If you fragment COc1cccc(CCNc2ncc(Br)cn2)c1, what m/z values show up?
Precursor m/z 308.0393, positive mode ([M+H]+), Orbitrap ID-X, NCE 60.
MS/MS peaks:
strong (>30%): 79.0538 [C6H7+] 103.0538 [C8H7+] 105.0694 [C8H9+] 135.0800 [C9H11O+]
medium (5-30%): 95.0486 [C6H7O+] 120.0565 185.9657 [C5H5BrN3+]
weak (<5%): 77.0382 [C6H5+] 91.0538 [C7H7+] 173.9658 [C4H5BrN3+]
